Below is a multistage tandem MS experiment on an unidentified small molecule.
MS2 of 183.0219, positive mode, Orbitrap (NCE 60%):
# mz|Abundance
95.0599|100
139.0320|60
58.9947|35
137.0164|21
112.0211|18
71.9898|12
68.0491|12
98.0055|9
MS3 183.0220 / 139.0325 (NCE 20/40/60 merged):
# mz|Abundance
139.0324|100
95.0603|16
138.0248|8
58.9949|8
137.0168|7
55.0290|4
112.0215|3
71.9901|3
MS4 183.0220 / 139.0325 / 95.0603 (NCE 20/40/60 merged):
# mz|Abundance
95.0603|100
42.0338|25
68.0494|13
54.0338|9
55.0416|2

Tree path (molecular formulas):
C7H7N2O2S+, minus CO2 gives C6H7N2S+, minus CS gives C5H7N2+
{"adduct": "[M+H]+", "formula": "C7H6N2O2S", "smiles": "Cc1nc2sccn2c1C(=O)O"}
